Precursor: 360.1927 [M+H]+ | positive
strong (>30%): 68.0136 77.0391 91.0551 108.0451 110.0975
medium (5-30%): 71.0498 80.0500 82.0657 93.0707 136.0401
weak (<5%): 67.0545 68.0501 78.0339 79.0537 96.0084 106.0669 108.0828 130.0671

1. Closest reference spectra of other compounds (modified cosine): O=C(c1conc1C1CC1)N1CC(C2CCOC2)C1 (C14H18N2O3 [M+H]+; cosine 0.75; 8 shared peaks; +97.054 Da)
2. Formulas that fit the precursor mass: C14H28F3N3O2S (0.0 ppm), C19H25N3O4 (+2.6 ppm), C11H30ClN7O2S (-4.4 ppm), C15H29F3NO3P (+4.8 ppm); 48 CHNOPSFCl formulas within 10 ppm
3. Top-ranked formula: C19H25N3O4
4. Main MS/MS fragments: 110.0975 C7H12N+; 108.0451 C6H6NO+; 93.0707 C7H9+; 91.0551 C7H7+; 82.0657 C5H8N+; 80.0500 C5H6N+; 77.0391 C6H5+; 68.0136 C3H2NO+
5. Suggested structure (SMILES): COC1(C(=O)NC2CC3CCC(C2)N3C(=O)c2conc2C2CC2)CC1
6. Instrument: Bruker timsTOF Pro 2
7. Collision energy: 60 eV
8. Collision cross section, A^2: 190.4
